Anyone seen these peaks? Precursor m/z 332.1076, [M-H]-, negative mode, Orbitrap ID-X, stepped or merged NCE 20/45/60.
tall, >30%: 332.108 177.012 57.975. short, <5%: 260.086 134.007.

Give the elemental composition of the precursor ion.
C16H18N3O3S-
Propose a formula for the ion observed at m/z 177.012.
C8H5N2OS-
If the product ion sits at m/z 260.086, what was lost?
C3H4O2
Predicted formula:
C16H19N3O3S
What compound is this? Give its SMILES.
CCOC(=O)N1CCC(n2c(=S)[nH]c3ccccc3c2=O)CC1
